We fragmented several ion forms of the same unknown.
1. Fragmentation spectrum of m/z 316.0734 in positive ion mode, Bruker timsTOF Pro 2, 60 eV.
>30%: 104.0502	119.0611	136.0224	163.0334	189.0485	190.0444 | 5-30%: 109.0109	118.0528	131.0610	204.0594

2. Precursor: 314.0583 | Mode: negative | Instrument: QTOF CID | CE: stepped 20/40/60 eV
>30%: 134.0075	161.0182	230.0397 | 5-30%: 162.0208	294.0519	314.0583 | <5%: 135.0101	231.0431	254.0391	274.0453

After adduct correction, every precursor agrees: 315.0661 from 316.0734 as [M+H]+; 315.0656 from 314.0583 as [M-H]-.
Identify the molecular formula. C13H12F3N3OS
Key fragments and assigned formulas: from the [M-H]- precursor, 294.0519 C13H10F2N3OS-, 274.0453 C13H9FN3OS-, 254.0391 C13H8N3OS-, 230.0397 C11H8N3OS-, 161.0182 C8H5N2S-
Structural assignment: CC(NC(=O)CC(F)(F)F)c1nc(-c2ccncc2)cs1
